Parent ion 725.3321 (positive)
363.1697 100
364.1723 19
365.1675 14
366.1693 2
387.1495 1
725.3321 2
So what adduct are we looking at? [2M+H]+. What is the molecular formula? C17H23ClN6O. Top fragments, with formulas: 363.1697 C17H24ClN6O+. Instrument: Bruker timsTOF Pro 2. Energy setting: 20 eV. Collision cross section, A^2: 262.7.
